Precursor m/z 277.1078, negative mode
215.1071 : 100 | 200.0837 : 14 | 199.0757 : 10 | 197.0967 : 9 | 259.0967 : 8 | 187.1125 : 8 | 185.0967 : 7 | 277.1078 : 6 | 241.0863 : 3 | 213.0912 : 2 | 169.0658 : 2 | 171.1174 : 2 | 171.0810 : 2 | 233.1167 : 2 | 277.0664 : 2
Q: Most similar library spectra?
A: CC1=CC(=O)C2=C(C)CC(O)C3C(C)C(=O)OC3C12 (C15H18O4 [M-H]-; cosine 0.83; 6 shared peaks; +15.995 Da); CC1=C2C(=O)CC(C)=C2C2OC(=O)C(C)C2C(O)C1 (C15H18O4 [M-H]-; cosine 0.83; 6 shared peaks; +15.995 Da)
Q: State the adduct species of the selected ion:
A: [M-H]-
Q: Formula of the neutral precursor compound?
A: C15H18O5
Q: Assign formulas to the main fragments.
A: 259.0967 C15H15O4-, 215.1071 C14H15O2-, 200.0837 C13H12O2-, 199.0757 C13H11O2-, 197.0967 C14H13O-
Q: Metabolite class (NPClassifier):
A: Terpenoids; Sesquiterpenoids; Guaiane sesquiterpenoids
Q: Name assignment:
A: 11beta,13-Dihydrolactucin
Q: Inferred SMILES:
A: CC1=C2C(=O)C=C(CO)C2C2OC(=O)C(C)C2C(O)C1
Q: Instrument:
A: Orbitrap ID-X
Q: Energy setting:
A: NCE 20/30/60 merged
